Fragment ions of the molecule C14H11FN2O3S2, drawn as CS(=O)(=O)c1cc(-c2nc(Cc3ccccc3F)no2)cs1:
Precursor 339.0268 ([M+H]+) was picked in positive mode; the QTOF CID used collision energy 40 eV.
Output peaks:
m/z: 81.9874,83.0290,109.0451,109.9822,188.9681,190.9636
Abundance: 32,71,1000,77,606,65
ion: C4H2S+,-,C7H6F+,-,-,-
Collision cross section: 176.1
